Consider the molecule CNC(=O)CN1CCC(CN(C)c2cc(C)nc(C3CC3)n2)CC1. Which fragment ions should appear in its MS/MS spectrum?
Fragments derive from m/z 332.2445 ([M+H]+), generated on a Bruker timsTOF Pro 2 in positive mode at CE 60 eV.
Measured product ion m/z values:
mz,intensity
82.066,26
98.097,20
101.072,11
110.097,100
133.077,10
138.092,11
162.103,17
169.134,78
